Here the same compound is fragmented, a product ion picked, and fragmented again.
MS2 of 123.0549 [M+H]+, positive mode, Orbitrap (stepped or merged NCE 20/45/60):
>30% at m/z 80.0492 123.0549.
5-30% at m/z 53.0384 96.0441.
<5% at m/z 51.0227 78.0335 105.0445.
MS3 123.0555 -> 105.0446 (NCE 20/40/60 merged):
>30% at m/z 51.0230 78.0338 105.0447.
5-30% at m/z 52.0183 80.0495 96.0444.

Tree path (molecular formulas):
C6H7N2O+ -(H2O)-> C6H5N2+
1. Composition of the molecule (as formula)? C6H6N2O
2. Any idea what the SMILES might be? NC(=O)c1cccnc1
3. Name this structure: nicotinamide
